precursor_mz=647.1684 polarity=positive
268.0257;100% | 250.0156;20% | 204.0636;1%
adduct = [2M+H]+
formula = C13H16F3NO3S
groups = amide; sulfone; benzene ring; trifluoromethyl
smiles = CC(C)(C)S(=O)(=O)c1ccc(NC(=O)CC(F)(F)F)cc1
instrument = Bruker timsTOF Pro 2
collision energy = 40 eV
ccs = 235.8
